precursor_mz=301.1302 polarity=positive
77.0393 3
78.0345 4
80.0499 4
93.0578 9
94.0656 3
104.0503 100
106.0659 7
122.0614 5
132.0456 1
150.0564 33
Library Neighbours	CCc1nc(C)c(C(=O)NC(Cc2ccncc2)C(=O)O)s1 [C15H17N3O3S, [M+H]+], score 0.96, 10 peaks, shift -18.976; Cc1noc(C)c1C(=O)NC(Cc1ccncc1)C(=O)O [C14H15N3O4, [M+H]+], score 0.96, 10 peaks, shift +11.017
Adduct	[M+H]+
Neutral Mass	300.1222
Candidate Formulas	C15H16N4O3 (+2.3 ppm), C11H22ClFN2O4 (-7.6 ppm), C15H19ClF2N2 (+8.1 ppm), C8H21FN6OS2 (+9.0 ppm); 37 CHNOPSFCl formulas within 10 ppm
Formula	C15H16N4O3
Smiles	Cc1ncc(C(=O)NC(Cc2ccncc2)C(=O)O)c(C)n1
Instrument	Bruker timsTOF Pro 2
Collision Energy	60 eV
Ccs	177.3
